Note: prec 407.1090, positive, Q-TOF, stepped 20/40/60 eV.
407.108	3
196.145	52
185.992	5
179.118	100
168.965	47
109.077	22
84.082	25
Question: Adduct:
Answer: [M+H]+
Question: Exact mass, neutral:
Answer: 406.1004
Question: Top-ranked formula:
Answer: C18H23BrN4O2
Question: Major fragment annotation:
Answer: 196.145 C10H18N3O+, 179.118 C10H15N2O+, 168.965 C7H6Br+, 109.077 C6H9N2+, 84.082 C5H10N+
Question: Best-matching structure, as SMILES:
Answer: CC(C)c1nc(C2(NC(=O)NCc3ccc(Br)cc3)CCCC2)no1
